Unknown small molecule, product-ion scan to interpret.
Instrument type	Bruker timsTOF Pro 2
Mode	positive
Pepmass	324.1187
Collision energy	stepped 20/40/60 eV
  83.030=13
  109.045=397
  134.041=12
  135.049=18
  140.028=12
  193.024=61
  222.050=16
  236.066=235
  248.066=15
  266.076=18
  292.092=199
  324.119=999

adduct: [M+H]+
precursor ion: C15H19FN3O2S+
fragments: 292.092 C14H15FN3OS+, 236.066 C11H11FN3S+, 193.024 C9H6FN2S+, 109.045 C7H6F+
neutral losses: CH4O (methanol) to 292.092; C4H8O2 (C4H8O2) to 236.066
diagnostic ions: 109.045 = fluorobenzyl
formula: C15H18FN3O2S
groups: methoxy, aniline nitrogen, benzene ring, morpholine, aryl fluoride
smiles: COCC1CN(c2nnc(Cc3ccc(F)cc3)s2)CCO1
